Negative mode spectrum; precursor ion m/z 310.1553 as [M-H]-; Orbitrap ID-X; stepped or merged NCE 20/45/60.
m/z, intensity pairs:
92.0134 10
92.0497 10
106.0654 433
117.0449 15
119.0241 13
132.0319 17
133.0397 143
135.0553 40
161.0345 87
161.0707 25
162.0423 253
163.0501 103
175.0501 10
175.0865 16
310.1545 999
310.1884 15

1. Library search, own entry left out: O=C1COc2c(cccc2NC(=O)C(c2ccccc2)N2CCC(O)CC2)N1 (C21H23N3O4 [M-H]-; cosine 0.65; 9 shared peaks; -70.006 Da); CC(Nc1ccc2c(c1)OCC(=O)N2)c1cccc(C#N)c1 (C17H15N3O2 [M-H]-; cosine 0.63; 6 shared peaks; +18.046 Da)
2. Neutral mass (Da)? 311.1634
3. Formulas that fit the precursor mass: C18H21N3O2 (-2.6 ppm), C9H23FN7O2P (-2.9 ppm), C12H26ClN3O4 (+4.5 ppm); 12 CHNOPSFCl formulas within 5 ppm
4. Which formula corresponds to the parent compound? C18H21N3O2
5. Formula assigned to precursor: C18H20N3O2-
6. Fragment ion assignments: 163.0501 C8H7N2O2-, 162.0423 C8H6N2O2-, 161.0345 C8H5N2O2-, 135.0553 C7H7N2O-, 133.0397 C7H5N2O-, 106.0654 C7H8N-
7. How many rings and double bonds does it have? 10
8. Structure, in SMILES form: CN(CCCNc1cccc2c1NC(=O)CO2)c1ccccc1
